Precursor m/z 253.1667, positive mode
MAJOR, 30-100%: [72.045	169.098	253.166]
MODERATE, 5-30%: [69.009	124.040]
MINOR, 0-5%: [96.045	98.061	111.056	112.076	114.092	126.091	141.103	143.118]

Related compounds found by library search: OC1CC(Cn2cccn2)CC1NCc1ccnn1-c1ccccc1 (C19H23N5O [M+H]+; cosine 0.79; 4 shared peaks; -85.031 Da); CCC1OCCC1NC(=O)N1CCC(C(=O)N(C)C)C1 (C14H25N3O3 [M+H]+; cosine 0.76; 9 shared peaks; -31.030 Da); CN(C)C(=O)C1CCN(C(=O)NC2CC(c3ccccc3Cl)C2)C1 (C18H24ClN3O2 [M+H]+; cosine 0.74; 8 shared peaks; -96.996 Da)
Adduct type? [M+H]+
What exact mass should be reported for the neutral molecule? 252.1586
Proposed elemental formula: C12H20N4O2
What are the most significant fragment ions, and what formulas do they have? 143.118 C7H15N2O+; 126.091 C7H12NO+; 111.056 C5H7N2O+; 98.061 C5H8NO+; 96.045 C5H6NO+; 72.045 C3H6NO+; 69.009 C2HN2O+
Assigned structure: CC(C)c1noc(N2CCC(C(=O)N(C)C)C2)n1
MS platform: Bruker timsTOF Pro 2
Which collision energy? 20/40/60 eV combined
Collision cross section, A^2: 157.3
